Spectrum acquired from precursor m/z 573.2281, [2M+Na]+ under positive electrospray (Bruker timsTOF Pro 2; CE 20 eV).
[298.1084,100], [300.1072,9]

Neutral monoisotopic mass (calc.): 275.1191
Which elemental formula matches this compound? C12H21NO4S
Label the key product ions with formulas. 298.1084 C12H21NNaO4S+
